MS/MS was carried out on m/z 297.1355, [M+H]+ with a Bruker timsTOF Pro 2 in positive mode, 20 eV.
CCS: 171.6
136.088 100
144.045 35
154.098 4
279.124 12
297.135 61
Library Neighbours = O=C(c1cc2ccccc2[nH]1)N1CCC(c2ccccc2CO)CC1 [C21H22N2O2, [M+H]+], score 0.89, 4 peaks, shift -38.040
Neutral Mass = 296.1273
Formula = C16H16N4O2
Fragments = 279.124 C16H15N4O+, 144.045 C9H6NO+, 136.088 C7H10N3+
Groups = ester; benzene ring; indole
Smiles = c12cccc(C(=O)OCc3nnc(C)n3C3CC3)c1[nH]cc2
